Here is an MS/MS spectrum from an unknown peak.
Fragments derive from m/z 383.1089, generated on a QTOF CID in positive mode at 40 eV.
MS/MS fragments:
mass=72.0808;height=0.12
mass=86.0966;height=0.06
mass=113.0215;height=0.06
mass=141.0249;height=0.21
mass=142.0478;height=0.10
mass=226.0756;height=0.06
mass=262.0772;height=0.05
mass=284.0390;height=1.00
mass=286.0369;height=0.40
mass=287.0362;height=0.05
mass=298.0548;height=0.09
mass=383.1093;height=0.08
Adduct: [M+H]+
Formula: C17H17ClF2N4O2
Smiles: c1(Cl)c(N2CCCN(CC)C(=O)C2)cnn(-c2ccc(F)cc2F)c1=O
Name: 4-[5-chloro-1-(2,4-difluorophenyl)-6-oxo-1,6-dihydropyridazin-4-yl]-1-ethyl-1,4-diazepan-2-one
